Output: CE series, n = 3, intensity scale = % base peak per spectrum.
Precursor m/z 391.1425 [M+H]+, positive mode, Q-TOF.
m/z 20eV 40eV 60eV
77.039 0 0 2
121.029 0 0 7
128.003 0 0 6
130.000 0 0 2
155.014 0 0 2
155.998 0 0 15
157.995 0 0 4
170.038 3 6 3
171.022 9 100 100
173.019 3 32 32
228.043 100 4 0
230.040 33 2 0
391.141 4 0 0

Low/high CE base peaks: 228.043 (C10H11ClNO3+) / 171.022 (C8H8ClO2+).
Q: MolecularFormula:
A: C20H23ClN2O4
Q: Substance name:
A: 2-[2-chloro-4-({[(3,4-dihydro-2H-1-benzopyran-4-yl)methyl]amino}methyl)-6-methoxyphenoxy]acetamide
Q: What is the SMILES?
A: COc1cc(CNCC2CCOc3ccccc32)cc(Cl)c1OCC(N)=O
